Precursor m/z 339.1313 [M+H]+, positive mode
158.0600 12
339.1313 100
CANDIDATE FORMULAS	C17H17F3N2O2 (-0.6 ppm), C16H28Cl2OS (+0.7 ppm), C12H23FN4O2S2 (-1.8 ppm); 34 CHNOPSFCl formulas within 5 ppm
FORMULA	C17H17F3N2O2
PRECURSOR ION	C17H18F3N2O2+
FRAGMENTS	158.0600 C10H8NO+
SMILES	O=C(c1cnc2ccccc2c1)N1CCCC(O)(C(F)(F)F)CC1
INSTRUMENT	Orbitrap ID-X
COLLISION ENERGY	NCE 20
